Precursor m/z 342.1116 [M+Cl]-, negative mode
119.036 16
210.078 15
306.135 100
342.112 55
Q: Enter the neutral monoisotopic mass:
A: 307.1433
Q: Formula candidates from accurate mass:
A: C14H23F2NO2S (+1.4 ppm), C17H25NS2 (-2.1 ppm), C17H17N5O (-3.6 ppm), C10H22N5O4P (+4.1 ppm), C11H21F4NO4 (+5.0 ppm); 12 CHNOPSFCl formulas within 5 ppm
Q: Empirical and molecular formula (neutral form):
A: C17H17N5O
Q: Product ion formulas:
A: 306.135 C17H16N5O-, 210.078 C11H8N5-, 119.036 C5H3N4-
Q: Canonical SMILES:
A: O=C(Nc1cccc(-c2ccc3nncn3n2)c1)C1CCCC1
Q: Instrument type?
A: Orbitrap ID-X
Q: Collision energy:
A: merged NCE 15/20/60
